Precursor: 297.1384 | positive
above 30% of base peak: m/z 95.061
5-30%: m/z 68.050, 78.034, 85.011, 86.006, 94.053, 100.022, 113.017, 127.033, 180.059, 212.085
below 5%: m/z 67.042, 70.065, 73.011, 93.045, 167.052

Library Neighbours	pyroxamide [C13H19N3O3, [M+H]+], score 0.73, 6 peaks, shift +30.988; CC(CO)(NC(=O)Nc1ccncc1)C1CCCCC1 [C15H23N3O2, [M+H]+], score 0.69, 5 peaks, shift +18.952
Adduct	[M+H]+
Formula	C13H20N4O2S
Diagnostic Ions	70.065 = pyrrolinium (proline/pyrrolidine immonium)
Groups	amide; methoxy; pyrrolidine
Smiles	COCCc1nsc(N2CCCC2C(=O)NC2CC2)n1
Instrument	Bruker timsTOF Pro 2
Collision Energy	60 eV
Ccs	165.4
